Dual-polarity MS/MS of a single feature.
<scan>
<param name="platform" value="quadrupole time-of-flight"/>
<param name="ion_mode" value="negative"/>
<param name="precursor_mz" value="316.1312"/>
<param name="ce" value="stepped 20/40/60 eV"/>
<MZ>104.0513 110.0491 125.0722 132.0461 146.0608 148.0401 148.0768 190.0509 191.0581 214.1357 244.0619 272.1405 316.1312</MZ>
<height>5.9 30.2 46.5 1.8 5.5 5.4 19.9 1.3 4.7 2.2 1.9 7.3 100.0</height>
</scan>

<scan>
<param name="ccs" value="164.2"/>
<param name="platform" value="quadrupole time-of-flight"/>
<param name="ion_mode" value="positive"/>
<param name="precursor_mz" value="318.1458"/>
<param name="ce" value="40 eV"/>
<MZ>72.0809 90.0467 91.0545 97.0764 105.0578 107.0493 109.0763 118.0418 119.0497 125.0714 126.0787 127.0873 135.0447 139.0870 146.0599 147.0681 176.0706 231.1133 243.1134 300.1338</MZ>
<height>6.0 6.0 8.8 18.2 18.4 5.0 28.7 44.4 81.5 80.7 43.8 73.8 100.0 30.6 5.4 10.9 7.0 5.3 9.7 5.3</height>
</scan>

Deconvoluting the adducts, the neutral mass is 317.1385 from 316.1312 as [M-H]-; 317.1385 from 318.1458 as [M+H]+.
{"formula": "C16H19N3O4", "fragments": "from the [M-H]- precursor, 272.1405 C15H18N3O2-; 148.0768 C9H10NO-; 125.0722 C6H9N2O-; 110.0491 C5H6N2O-; 104.0513 C7H6N-", "smiles": "OC(=O)c1cccc(CNC(=O)COc2c(C)nn(C)c2C)c1"}
